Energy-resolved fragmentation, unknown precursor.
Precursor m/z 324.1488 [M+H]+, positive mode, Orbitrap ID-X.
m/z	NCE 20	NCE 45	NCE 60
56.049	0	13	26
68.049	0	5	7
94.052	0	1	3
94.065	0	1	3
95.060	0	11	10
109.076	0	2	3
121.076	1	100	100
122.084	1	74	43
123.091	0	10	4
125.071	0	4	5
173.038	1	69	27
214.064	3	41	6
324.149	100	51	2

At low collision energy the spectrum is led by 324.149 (C14H22N5O2S+); at high energy, 121.076 (C7H9N2+) takes over.
Key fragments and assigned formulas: 214.064 C8H12N3O2S+, 173.038 C6H9N2O2S+, 123.091 C7H11N2+, 122.084 C7H10N2+, 121.076 C7H9N2+, 95.060 C5H7N2+, 56.049 C3H6N+
Which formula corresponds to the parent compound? C14H21N5O2S
What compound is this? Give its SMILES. Cc1cnn(CC2CN(S(=O)(=O)c3c(C)nn(C)c3C)C2)c1
